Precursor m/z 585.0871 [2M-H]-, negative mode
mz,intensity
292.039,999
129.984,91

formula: C12H11N3O4S
instrument: Bruker timsTOF Pro 2
collision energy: 40 eV
ccs: 218.0
